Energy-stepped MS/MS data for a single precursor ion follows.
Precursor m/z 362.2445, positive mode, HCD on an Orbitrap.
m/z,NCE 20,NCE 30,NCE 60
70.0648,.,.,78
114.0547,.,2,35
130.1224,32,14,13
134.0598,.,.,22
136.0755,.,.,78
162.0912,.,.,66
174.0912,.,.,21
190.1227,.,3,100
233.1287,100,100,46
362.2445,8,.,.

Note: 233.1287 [C13H17N2O2+] is the top peak at low CE, replaced by 190.1227 [C12H16NO+] once the energy is high.
adduct: [M+H]+
fragments: 233.1287 C13H17N2O2+, 190.1227 C12H16NO+, 174.0912 C11H12NO+, 162.0912 C10H12NO+, 136.0755 C8H10NO+, 134.0598 C8H8NO+, 130.1224 C7H16NO+, 114.0547 C5H8NO2+
formula: C20H31N3O3
smiles: COc1ccccc1N1CCC(NC(=O)N2CCCC2CC(C)O)CC1
